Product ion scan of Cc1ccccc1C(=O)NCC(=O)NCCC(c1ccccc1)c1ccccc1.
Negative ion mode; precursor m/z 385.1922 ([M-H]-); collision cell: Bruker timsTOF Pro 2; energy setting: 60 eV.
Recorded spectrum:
m/z	167.088	91.056	134.061	146.064	144.045	173.070	165.070	130.066	191.086	77.041	128.050	156.046	174.056
intensity	100	28	5	5	5	5	4	4	3	3	3	2	2
ion	C13H11-	C7H7-	C8H8NO-	-	C9H6NO-	C10H9N2O-	C13H9-	C9H8N-	C15H11-	C6H5-	C9H6N-	C10H6NO-	C10H8NO2-
